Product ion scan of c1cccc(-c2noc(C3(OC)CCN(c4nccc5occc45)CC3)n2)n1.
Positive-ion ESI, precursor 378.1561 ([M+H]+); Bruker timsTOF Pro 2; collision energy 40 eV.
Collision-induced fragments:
TALL: m/z 147.055 [C8H7N2O+]
MEDIUM: m/z 172.087 [C10H10N3+],184.087 [C11H10N3+],197.071 [C12H9N2O+],199.087 [C12H11N2O+],200.084,225.066 [C13H9N2O2+]
SHORT: m/z 78.034 [C5H4N+],118.029 [C7H4NO+],119.061 [C7H7N2+],196.063
Collision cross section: 182.1
